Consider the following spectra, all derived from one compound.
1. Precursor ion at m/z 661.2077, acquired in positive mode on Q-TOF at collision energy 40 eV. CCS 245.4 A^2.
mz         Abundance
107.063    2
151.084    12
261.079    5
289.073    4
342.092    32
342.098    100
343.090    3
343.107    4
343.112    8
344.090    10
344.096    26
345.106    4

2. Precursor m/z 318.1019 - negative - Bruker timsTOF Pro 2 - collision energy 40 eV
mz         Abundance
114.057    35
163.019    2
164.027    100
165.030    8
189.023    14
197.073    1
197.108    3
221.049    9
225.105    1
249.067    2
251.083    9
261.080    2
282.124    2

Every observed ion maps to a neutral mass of 319.1092 from 661.2077 as [2M+Na]+, 319.1092 from 318.1019 as [M-H]-.
Neutral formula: C16H18ClN3O2. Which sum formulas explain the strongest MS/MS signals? from the [2M+Na]+ precursor, 342.098 C16H18ClN3NaO2+; 261.079 C14H14ClN2O+; 151.084 C6H12N2NaO+. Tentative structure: CNC(=O)C1CCCN1C(=O)c1[nH]c2ccc(C)cc2c1Cl. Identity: (2S)-1-(3-chloro-5-methyl-1H-indole-2-carbonyl)-N-methylpyrrolidine-2-carboxamide.
